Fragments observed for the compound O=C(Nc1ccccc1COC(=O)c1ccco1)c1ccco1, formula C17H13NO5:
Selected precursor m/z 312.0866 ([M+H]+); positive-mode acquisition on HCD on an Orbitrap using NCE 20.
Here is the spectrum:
130.0651, 0.03; 132.0443, 0.84; 172.0758, 0.22; 200.0707, 1.00
